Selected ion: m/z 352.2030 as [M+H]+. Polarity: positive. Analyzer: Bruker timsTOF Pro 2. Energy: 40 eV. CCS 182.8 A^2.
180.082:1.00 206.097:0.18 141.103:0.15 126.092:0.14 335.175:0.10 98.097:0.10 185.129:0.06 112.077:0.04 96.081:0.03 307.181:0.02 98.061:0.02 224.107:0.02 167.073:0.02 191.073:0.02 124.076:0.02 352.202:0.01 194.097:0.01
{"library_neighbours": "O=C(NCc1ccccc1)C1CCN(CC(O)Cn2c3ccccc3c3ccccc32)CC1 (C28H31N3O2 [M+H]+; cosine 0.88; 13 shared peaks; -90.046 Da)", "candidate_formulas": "C13H27ClFN7O (+2.2 ppm), C21H25N3O2 (+3.0 ppm), C14H30FN5S2 (+8.7 ppm); 32 CHNOPSFCl formulas within 10 ppm", "formula": "C21H25N3O2", "smiles": "NC(=O)C1CCN(CC(O)Cn2c3ccccc3c3ccccc32)CC1"}
